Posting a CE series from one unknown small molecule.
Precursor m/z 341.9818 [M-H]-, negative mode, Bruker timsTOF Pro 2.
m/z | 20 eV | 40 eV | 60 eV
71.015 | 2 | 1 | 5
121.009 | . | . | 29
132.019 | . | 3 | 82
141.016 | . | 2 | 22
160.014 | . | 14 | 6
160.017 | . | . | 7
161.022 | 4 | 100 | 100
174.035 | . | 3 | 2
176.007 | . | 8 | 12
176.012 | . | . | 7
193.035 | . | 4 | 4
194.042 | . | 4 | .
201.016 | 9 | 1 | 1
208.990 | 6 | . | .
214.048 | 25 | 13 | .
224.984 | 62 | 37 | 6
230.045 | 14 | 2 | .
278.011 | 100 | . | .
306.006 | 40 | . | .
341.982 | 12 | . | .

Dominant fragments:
306.006 C11H7F3NO4S-, 278.011 C10H7F3NO3S-
MolecularFormula:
C11H9ClF3NO4S
Translate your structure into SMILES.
O=C(O)C1CCN1S(=O)(=O)c1cc(C(F)(F)F)ccc1Cl
